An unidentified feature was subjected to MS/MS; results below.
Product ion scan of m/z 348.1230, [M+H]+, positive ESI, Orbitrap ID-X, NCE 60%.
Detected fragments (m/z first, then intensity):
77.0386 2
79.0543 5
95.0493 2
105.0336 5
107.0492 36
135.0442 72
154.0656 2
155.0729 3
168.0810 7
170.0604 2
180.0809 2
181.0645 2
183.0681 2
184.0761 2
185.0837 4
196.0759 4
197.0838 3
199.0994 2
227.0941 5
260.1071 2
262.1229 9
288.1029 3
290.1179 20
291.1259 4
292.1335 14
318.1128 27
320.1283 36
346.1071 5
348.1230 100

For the [M+H]+ case the neutral comes to 348.1230 - 1.0073 = 347.1157 Da.
Against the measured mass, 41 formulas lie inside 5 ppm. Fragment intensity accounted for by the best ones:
C21H17NO4 -0.1 ppm, 100%
C12H19FN5O4P -0.4 ppm, 100%
C11H15F2N7O4 +1.1 ppm, 99%
Fragment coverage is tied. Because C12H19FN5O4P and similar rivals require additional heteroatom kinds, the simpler C21H17NO4 is chosen (-0.1 ppm; RDBE 14).
What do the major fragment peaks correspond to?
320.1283 C20H18NO3+, loss of carbon monoxide (CO)
318.1128 C20H16NO3+, loss of formaldehyde (CH2O)
292.1335 C19H18NO2+, loss of C2O2
290.1179 C19H16NO2+, loss of C2H2O2
262.1229 C18H16NO+, loss of C3H2O3
135.0442 C8H7O2+, loss of C13H11NO2; methylenedioxybenzyl or methoxybenzoyl
107.0492 C7H7O+, loss of C14H11NO3; hydroxybenzyl
The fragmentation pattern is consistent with c1cc2c(cc1Cc1cncc(Cc3ccc4c(c3)OCO4)c1)OCO2, formula C21H17NO4.
Alternative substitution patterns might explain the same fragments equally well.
